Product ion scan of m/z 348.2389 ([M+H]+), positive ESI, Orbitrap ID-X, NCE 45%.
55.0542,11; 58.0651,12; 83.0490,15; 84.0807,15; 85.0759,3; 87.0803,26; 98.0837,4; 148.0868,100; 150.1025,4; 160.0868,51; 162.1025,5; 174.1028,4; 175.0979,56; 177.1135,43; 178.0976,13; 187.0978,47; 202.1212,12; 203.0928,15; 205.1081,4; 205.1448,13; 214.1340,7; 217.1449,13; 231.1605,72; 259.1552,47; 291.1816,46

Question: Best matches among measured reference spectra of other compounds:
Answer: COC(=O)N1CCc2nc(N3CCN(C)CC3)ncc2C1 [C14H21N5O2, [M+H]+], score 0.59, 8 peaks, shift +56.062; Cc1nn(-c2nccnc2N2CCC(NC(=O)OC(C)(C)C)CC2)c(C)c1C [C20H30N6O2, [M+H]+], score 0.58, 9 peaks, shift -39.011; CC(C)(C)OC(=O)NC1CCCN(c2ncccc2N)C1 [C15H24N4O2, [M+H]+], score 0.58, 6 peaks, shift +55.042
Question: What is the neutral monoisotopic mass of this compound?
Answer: 347.2321
Question: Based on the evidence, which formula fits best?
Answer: C18H29N5O2
Question: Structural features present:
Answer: amide, methoxy, tertiary amine, piperazine, pyrimidine
Question: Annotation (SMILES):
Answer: CCC(C)(OC)C(=O)N1CCc2nc(N3CCN(C)CC3)ncc2C1
